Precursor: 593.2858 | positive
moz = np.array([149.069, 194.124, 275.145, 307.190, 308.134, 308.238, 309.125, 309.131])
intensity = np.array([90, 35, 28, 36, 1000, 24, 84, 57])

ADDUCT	[2M+Na]+
FORMULA	C16H19N3O2
PRECURSOR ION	C32H38N6NaO4+
SMILES	CC1COC(C)(C)CN1C(=O)c1cnc2ccccc2n1
INSTRUMENT	Bruker timsTOF Pro 2
COLLISION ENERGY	60 eV
CCS	243.8
